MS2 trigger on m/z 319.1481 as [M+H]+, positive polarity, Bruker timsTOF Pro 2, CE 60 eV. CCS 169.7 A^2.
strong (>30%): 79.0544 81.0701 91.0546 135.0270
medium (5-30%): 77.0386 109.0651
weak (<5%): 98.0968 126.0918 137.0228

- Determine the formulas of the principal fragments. 135.0270 C8H7S+, 109.0651 C7H9O+, 91.0546 C7H7+, 81.0701 C6H9+, 79.0544 C6H7+
- Loss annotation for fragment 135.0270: C9H16N2O2
- Chemical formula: C17H22N2O2S
- Substructures: amide, thioether, benzene ring
- Structural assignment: CNC(=O)C1CCCCC1NC(=O)C1CSc2ccccc21
- What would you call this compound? N-[2-(methylcarbamoyl)cyclohexyl]-2,3-dihydro-1-benzothiophene-3-carboxamide
